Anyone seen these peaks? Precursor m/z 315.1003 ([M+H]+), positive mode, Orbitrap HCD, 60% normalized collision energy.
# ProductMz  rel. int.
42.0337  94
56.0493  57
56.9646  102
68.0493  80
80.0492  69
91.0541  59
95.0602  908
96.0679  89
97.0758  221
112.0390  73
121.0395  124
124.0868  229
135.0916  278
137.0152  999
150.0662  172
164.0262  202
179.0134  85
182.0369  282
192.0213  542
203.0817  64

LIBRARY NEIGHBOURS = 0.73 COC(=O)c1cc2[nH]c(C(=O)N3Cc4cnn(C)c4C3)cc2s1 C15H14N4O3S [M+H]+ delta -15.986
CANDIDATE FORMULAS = C15H15N4O2P (-0.8 ppm), C16H15ClN4O (-1.3 ppm), C9H12ClFN10 (+3.6 ppm); 31 CHNOPSFCl formulas within 5 ppm
FORMULA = C16H15ClN4O
FRAGMENTS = 192.0213 C10H7ClNO+; 164.0262 C9H7ClN+; 150.0662 C7H8N3O+; 124.0868 C6H10N3+; 121.0395 C6H5N2O+; 97.0758 C5H9N2+; 95.0602 C5H7N2+; 42.0337 C2H4N+
GROUPS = amide; benzene ring; indole; pyrazole; aryl chloride
SMILES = Cc1cc(Cl)cc2cc(C(=O)N3Cc4cnn(C)c4C3)[nH]c12
